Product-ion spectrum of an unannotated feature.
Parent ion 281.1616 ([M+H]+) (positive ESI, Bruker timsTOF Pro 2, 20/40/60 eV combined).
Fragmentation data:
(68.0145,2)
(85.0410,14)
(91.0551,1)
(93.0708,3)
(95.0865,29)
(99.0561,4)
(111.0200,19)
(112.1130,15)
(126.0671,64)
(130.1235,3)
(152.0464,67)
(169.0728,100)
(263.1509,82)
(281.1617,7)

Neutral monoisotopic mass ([M+H]+): 281.1616 - 1.0073 = 280.1543 Da
Accurate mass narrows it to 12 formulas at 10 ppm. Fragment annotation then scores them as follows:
C13H20N4O3 +2.8 ppm, 100%
C11H25N2O4P -3.1 ppm, 94%
C8H21ClN8O +5.8 ppm, 82%
Fragment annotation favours C13H20N4O3, with a +2.8 ppm error and RDBE of 6.
What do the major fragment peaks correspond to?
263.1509 C13H19N4O2+, loss of water (H2O)
169.0728 C6H9N4O2+, loss of C7H12O
152.0464 C6H6N3O2+, loss of C7H15NO
126.0671 C5H8N3O+, loss of C8H13NO2
95.0865 C7H11+, loss of C6H10N4O3
Proposed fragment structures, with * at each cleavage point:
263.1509 *C1(CNC(=O)Nc2cc(OC)ncn2)CCCCC1
169.0728 *NC(=O)Nc1cc(OC)ncn1
152.0464 *C(=O)Nc1cc(OC)ncn1
126.0671 *Nc1cc(OC)ncn1
Which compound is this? 1-[(1-hydroxycyclohexyl)methyl]-3-(6-methoxypyrimidin-4-yl)urea, C13H20N4O3, SMILES COc1cc(NC(=O)NCC2(O)CCCCC2)ncn1.
